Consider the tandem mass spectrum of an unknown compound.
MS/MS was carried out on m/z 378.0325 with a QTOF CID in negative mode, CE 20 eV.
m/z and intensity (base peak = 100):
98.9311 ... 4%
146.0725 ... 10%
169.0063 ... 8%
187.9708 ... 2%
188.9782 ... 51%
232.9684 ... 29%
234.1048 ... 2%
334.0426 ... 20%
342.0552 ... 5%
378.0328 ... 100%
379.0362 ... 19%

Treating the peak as [M-H]- leaves a neutral of 378.0325 + 1.0073 = 379.0398 Da.
Of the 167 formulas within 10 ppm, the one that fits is C16H14ClN3O4S (+1.1 ppm, RDBE 11).
Sub-formulas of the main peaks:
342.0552 C16H12N3O4S-, loss of hydrogen chloride (ClH)
334.0426 C15H13ClN3O2S-, loss of carbon dioxide (CO2)
232.9684 C8H6ClO4S-, loss of C8H7N3
188.9782 C7H6ClO2S-, loss of C9H7N3O2
169.0063 C8H6ClO2-, loss of C8H7N3O2S
146.0725 C8H8N3-, loss of C8H5ClO4S
All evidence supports C16H14ClN3O4S with the connectivity CNc1ccc(C#N)cc1NS(=O)(=O)c1cc(C(=O)O)cc(C)c1Cl.
